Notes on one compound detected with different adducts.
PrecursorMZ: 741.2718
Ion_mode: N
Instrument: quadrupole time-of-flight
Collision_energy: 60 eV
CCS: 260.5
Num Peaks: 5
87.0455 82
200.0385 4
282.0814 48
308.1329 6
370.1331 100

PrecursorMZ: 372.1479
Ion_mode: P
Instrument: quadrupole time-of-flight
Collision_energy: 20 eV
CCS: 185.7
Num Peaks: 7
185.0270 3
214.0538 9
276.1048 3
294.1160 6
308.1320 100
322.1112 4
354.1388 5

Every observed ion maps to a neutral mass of 371.1395 from 741.2718 as [2M-H]-, 371.1406 from 372.1479 as [M+H]+.
Question: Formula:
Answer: C17H25NO6S
Question: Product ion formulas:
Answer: from the [2M-H]- precursor, 370.1331 C17H24NO6S-; 308.1329 C16H22NO3S-; 282.0814 C13H16NO4S-; 200.0385 C8H10NO3S-; 87.0455 C4H7O2-
Question: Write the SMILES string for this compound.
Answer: COCc1cccc(S(=O)(=O)N2CCC(O)(C(C)(C)C(=O)O)CC2)c1
